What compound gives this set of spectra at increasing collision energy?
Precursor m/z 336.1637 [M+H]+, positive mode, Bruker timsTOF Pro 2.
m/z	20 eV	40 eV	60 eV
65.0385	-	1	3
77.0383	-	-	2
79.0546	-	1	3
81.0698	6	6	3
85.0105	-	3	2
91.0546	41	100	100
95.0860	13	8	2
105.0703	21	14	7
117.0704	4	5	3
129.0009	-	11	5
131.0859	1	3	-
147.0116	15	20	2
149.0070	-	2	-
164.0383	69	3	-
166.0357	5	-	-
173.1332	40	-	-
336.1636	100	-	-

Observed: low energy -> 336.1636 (C18H26NO3S+) base peak; high energy -> 91.0546 (C7H7+) base peak.
FRAGMENTS	173.1332 C13H17+; 164.0383 C5H10NO3S+; 147.0116 C5H7O3S+; 129.0009 C5H5O2S+; 105.0703 C8H9+; 95.0860 C7H11+; 91.0546 C7H7+
FORMULA	C18H25NO3S
SMILES	O=C(NC1CCCCC1Cc1ccccc1)C1CCS(=O)(=O)C1
